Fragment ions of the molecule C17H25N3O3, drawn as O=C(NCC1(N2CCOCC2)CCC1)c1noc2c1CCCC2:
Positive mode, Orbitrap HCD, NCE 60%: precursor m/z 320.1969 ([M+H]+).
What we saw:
67.0539:39 (C5H7+);82.0648:10 (C5H8N+);84.0804:26 (C5H10N+);88.0753:42 (C4H10NO+);94.0648:10 (C6H8N+);
122.0597:23 (C7H8NO+);167.0816:10 (C8H11N2O2+);168.0655:100
